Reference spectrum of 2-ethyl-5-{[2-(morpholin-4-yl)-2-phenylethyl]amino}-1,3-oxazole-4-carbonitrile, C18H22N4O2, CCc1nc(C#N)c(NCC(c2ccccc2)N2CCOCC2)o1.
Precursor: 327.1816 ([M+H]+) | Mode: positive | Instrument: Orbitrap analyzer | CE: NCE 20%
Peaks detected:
strong (>30%): 88.0755 [C4H10NO+] 185.0709 327.1817 [C18H23N4O2+]
medium (5-30%): 142.0650 [C10H8N+] 157.0759 [C10H9N2+] 191.1291 [C10H15N4+] 220.1320 240.1131 [C14H14N3O+]
weak (<5%): 130.0651 [C9H8N+] 136.0393 165.1135 [C8H13N4+] 190.1225 [C12H16NO+] 202.1228 219.1244 [C11H15N4O+] 233.1285 309.1711 [C18H21N4O+]
